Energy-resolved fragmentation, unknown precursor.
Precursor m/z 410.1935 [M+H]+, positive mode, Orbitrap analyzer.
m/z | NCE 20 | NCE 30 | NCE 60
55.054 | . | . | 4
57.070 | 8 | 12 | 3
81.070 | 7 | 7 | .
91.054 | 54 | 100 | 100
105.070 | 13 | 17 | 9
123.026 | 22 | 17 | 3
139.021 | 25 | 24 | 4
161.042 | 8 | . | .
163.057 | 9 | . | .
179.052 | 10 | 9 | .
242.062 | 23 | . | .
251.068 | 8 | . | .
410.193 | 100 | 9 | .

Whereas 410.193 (C20H32N3O2S2+) is the most intense fragment under gentle conditions, 91.054 (C7H7+) prevails under harsh ones.
1. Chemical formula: C20H31N3O2S2
2. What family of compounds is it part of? Benzenesulfonamides
3. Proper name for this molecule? 4-dodecyl-N-(1,3,4-thiadiazol-2-yl)benzenesulfonamide
4. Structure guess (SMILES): c1cc(S(=O)(=O)Nc2nncs2)ccc1CCCCCCCCCCCC
